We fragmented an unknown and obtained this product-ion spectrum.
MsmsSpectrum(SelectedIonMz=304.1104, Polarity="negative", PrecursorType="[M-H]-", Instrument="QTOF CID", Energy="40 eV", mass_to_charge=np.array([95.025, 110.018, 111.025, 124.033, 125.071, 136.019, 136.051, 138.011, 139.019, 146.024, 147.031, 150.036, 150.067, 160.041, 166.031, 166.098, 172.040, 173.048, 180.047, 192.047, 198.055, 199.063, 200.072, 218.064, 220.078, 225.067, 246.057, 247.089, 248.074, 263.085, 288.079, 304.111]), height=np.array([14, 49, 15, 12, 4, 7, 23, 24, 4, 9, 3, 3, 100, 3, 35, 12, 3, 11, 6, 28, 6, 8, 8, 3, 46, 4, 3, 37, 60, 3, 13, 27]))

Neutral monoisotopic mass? 305.1176. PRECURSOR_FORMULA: C15H15FN3O3-. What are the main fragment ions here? 220.078 C12H11FNO2-, 192.047 C10H7FNO2-, 166.031 C8H5FNO2-, 150.067 C7H8N3O-, 136.051 C6H6N3O-. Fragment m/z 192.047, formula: C10H7FNO2-. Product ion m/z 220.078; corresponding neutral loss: C3H4N2O. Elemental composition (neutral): C15H16FN3O3. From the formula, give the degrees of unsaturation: 9. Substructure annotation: amide; phenol; benzene ring; piperidine; aryl fluoride. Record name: 3-fluoro-4-[4-(3-methyl-1,2,4-oxadiazol-5-yl)piperidine-1-carbonyl]phenol. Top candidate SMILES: Cc1noc(C2CCN(C(=O)c3ccc(O)cc3F)CC2)n1.
